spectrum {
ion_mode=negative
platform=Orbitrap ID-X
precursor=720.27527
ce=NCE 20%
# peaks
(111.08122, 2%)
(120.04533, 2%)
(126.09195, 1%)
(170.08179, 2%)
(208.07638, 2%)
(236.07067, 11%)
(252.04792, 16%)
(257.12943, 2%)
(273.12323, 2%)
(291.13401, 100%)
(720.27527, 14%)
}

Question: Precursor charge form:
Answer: [M-H]-
Question: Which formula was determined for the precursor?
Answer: C41H42N3O7S-
Question: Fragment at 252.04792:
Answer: C15H10NOS-
Question: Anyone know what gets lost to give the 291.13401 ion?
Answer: C26H23NO3S
Question: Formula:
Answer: C41H43N3O7S
Question: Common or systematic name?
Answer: Tubacin
Question: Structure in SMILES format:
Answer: O=C(CCCCCCC(=O)Nc1ccc(C2OC(CSc3nc(-c4ccccc4)c(-c4ccccc4)o3)CC(c3ccc(CO)cc3)O2)cc1)NO
